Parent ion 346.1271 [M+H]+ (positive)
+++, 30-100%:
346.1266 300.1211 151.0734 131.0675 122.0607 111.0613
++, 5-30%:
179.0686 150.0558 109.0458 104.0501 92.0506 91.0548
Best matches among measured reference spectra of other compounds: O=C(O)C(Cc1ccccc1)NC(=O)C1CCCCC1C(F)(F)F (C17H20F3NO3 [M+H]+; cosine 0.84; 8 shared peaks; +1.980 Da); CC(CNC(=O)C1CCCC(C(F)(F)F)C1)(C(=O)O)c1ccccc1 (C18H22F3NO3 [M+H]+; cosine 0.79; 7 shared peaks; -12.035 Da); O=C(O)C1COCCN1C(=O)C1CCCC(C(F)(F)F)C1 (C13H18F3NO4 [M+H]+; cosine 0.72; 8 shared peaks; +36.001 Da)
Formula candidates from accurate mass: C16H18F3NO4 (+3.0 ppm), C22H19NOS (+3.2 ppm), C12H23ClF2N3O2P (+4.0 ppm); 67 CHNOPSFCl formulas within 10 ppm
What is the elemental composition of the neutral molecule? C16H18F3NO4
For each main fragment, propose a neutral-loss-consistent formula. 300.1211 C15H17F3NO2+, 179.0686 C8H10F3O+, 151.0734 C7H10F3+, 131.0675 C7H9F2+, 91.0548 C7H7+
Canonical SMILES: O=C(O)COc1cccc(NC(=O)C2CCCCC2C(F)(F)F)c1
Instrument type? Bruker timsTOF Pro 2
Which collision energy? 20/40/60 eV combined
Collision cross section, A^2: 173.6
